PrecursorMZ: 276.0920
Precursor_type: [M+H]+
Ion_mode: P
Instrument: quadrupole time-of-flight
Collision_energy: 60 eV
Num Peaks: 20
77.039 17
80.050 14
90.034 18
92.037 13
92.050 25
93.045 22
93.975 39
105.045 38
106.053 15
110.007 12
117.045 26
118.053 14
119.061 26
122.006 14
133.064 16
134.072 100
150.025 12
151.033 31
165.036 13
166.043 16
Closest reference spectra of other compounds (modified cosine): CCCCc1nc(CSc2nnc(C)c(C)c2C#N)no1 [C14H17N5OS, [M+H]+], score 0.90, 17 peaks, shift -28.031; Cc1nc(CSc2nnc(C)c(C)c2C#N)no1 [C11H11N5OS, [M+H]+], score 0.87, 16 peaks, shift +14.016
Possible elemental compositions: C9H14FN5O2S (-1.8 ppm), C12H13N5OS (+2.3 ppm), C10H18N3O2PS (-3.7 ppm), C17H10FN3 (-4.2 ppm); 31 CHNOPSFCl formulas within 10 ppm
State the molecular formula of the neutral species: C12H13N5OS
Which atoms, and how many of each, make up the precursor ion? C12H14N5OS+
What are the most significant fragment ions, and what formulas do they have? 151.033 C7H7N2S+, 134.072 C7H8N3+, 105.045 C6H5N2+
Any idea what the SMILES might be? CCc1nc(CSc2nnc(C)c(C)c2C#N)no1
